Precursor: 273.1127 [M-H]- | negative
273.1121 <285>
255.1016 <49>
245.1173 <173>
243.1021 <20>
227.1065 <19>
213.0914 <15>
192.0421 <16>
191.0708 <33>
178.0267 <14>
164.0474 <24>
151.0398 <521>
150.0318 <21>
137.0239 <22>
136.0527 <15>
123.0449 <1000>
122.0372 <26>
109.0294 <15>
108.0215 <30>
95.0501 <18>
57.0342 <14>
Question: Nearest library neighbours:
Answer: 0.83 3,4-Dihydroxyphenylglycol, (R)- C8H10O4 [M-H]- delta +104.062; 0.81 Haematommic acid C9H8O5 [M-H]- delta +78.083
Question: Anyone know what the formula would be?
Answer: C16H18O4
Question: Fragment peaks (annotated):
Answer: 255.1016 C16H15O3-, 245.1173 C15H17O3-, 191.0708 C11H11O3-, 151.0398 C8H7O3-, 123.0449 C7H7O2-, 108.0215 C6H4O2-
Question: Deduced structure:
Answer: CC1=C(O)C(=O)C23CC(=O)CCC2C=CC(C)C3C1=O
Question: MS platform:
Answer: Orbitrap ID-X
Question: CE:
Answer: NCE 45%
